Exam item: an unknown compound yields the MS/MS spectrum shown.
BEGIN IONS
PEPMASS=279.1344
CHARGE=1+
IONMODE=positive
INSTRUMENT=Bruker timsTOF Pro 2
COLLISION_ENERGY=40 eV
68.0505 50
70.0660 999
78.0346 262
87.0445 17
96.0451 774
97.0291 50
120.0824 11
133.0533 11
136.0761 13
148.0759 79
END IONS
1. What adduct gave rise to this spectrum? [M+H]+
2. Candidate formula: C14H18N2O4
3. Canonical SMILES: O=C(N1CCC(Oc2ccccn2)C1)C1(O)CCOC1
